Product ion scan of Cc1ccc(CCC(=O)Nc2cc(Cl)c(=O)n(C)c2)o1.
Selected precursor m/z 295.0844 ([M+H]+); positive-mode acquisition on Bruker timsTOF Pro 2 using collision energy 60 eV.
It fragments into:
strong (>30%): 95.050 [C6H7O+] 95.061 [C5H7N2+] 96.068 [C5H8N2+] 116.014 [C7H2NO+] 124.064 [C6H8N2O+] 131.014 144.009 [C8H2NO2+] 159.033 [C6H8ClN2O+]
CCS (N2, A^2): 165.1
